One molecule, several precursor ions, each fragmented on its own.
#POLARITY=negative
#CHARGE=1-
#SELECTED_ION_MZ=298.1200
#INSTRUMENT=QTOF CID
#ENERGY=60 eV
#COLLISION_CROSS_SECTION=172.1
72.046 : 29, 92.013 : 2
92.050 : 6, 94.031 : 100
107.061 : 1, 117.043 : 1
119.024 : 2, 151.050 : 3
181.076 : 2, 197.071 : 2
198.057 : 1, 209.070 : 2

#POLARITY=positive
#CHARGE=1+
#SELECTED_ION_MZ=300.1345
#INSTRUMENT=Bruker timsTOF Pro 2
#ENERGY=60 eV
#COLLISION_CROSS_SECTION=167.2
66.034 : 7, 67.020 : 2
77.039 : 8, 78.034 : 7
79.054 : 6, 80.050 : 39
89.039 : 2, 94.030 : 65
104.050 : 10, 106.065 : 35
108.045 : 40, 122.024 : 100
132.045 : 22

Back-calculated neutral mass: 299.1273 from 298.1200 as [M-H]-, 299.1272 from 300.1345 as [M+H]+.
1. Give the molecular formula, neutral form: C16H17N3O3
2. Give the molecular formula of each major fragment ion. from the [M-H]- precursor, 94.031 C5H4NO-, 92.050 C6H6N-, 72.046 C3H6NO-
3. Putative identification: 2-hydroxy-N-{2-[(N-methylacetamido)methyl]phenyl}pyridine-3-carboxamide
4. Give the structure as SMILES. CC(=O)N(C)Cc1ccccc1NC(=O)c1cccnc1O
